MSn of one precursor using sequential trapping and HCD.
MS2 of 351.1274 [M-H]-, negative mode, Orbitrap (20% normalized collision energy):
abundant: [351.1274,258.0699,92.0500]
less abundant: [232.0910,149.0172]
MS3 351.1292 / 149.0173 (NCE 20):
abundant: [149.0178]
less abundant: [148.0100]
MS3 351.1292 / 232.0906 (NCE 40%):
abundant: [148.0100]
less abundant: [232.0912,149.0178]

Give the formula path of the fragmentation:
C19H19N4OS-, minus C12H14N2O gives C7H5N2S-
C19H19N4OS-, minus C7H5NO gives C12H14N3S-
Formula: C19H20N4OS
Smiles: O=C(CN1CCN(c2nc3ccccc3s2)CC1)Nc1ccccc1
